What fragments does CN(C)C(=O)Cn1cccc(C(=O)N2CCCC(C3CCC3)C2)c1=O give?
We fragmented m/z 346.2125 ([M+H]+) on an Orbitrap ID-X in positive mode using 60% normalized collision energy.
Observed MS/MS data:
44.049 = 18.8 C2H6N+; 58.065 = 100.0 C3H8N+; 80.049 = 22.7 C5H6N+; 86.060 = 70.1 C4H8NO+; 106.028 = 11.4 C6H4NO+; 122.096 = 11.8 C8H12N+; 136.039 = 35.8 C7H6NO2+; 150.127 = 11.1 C10H16N+; 154.049 = 13.3; 207.076 = 11.0 C10H11N2O3+
